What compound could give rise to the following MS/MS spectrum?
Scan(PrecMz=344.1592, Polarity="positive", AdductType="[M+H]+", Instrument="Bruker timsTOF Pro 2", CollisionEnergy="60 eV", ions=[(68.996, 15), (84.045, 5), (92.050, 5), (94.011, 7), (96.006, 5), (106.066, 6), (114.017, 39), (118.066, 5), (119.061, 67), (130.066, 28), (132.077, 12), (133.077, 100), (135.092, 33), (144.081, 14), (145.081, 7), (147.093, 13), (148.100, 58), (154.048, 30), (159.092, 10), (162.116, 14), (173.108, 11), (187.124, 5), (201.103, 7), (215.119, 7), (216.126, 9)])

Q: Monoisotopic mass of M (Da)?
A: 343.1508
Q: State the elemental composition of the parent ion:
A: C16H21F3N3O2+
Q: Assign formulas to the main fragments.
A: 154.048 C5H7F3NO+; 148.100 C9H12N2+; 135.092 C8H11N2+; 114.017 C2H3F3NO+; 68.996 CF3+
Q: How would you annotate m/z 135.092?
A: C8H11N2+
Q: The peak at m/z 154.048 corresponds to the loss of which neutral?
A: C11H14N2O
Q: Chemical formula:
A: C16H20F3N3O2
Q: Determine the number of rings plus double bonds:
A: 7
Q: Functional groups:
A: amide; aniline nitrogen; benzene ring; trifluoromethyl
Q: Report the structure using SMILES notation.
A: C(C)(C)(NC(=O)C(F)(F)F)C(=O)N1CCCN(C)c2ccccc21
